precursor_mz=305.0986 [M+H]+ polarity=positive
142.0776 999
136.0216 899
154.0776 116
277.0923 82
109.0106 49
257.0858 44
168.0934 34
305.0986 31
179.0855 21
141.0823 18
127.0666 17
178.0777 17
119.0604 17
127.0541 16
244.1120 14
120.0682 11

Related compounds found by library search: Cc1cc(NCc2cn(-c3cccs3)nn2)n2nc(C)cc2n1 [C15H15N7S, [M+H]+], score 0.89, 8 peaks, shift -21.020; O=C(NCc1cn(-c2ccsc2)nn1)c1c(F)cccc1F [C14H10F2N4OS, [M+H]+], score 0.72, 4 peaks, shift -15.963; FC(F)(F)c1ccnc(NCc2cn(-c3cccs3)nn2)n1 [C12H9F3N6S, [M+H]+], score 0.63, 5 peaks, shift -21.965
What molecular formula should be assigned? C13H13FN6S
Which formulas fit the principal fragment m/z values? 154.0776 C7H9FN3+, 142.0776 C6H9FN3+
Functional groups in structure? thiophene; pyrimidine; aryl fluoride
Annotated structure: CCc1ncnc(NCc2cn(-c3cccs3)nn2)c1F
MS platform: Orbitrap ID-X
CE: 30% (normalized)
